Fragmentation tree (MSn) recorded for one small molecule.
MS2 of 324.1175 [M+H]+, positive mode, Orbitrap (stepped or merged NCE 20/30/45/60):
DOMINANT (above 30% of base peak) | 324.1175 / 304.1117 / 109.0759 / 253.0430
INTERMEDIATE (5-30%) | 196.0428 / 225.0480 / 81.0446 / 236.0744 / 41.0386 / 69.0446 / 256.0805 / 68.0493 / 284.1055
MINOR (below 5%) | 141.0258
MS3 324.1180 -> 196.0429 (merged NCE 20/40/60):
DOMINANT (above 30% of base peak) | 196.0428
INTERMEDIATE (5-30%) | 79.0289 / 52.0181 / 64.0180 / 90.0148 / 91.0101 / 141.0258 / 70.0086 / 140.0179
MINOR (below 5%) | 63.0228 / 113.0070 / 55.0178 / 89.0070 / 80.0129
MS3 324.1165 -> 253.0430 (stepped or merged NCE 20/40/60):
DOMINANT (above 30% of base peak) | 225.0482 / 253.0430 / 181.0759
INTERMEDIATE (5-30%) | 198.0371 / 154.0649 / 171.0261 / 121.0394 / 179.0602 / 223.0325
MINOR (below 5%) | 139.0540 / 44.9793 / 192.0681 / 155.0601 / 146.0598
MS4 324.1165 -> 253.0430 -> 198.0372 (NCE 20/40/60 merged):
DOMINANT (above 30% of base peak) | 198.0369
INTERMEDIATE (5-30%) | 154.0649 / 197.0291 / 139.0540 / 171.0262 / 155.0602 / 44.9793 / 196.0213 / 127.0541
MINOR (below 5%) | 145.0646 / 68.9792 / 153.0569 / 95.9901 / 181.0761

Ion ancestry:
C13H13F3N7+ -(C6H9FN2)-> C7H4F2N5+
FORMULA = C13H12F3N7
NAME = 1-({1-[3-(trifluoromethyl)-[1,2,4]triazolo[4,3-b]pyridazin-6-yl]azetidin-3-yl}methyl)-1H-imidazole
SMILES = FC(F)(F)c1nnc2ccc(N3CC(Cn4ccnc4)C3)nn12
